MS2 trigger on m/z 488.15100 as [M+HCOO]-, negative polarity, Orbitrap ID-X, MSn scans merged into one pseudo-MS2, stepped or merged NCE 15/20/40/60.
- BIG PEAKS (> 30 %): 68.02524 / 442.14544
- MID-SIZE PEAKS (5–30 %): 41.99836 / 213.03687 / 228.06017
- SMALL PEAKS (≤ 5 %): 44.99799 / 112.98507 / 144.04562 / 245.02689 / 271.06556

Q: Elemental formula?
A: C23H21N7OS
Q: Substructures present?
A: amide; benzene ring; pyridine; thiophene; pyrazole
Q: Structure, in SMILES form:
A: Cc1nn(C)c2nc(-c3cccs3)cc(C(=O)NCc3ccccc3Cn3cncn3)c12
